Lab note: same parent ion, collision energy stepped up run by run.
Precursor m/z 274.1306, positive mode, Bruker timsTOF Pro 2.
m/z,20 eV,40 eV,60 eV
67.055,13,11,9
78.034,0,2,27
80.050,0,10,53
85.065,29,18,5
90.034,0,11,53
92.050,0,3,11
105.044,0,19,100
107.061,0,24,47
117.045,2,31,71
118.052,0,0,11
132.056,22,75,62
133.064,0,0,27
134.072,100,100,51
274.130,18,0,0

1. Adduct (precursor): [M+H]+
2. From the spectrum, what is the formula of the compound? C13H15N5O2
3. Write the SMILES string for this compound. O=C(Nc1cccc(-n2cnnn2)c1)C1CCOCC1
